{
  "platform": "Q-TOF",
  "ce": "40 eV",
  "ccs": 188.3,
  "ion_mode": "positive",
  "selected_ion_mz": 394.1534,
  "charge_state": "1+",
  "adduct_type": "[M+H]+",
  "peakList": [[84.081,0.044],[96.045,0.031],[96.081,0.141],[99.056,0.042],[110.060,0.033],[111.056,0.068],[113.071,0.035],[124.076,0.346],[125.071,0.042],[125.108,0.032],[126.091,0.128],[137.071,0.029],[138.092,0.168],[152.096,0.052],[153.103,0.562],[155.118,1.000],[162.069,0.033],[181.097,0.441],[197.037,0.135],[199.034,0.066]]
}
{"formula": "C19H24ClN3O4", "smiles": "c12c(Cl)cc(CCNC(=O)N3CCCC4C(=O)N(C)CC43)cc1OCCO2"}
